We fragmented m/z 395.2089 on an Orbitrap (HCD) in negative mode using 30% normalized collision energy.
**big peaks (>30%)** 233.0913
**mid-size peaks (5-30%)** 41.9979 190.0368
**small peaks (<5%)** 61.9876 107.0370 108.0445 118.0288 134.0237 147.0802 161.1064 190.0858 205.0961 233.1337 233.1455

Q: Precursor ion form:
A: [M-H]-
Q: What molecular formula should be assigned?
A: C22H28N4O3
Q: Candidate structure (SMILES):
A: CC(C)C(NC(=O)N1CCN(c2ccccc2)CC1)C(=O)Nc1ccc(O)cc1
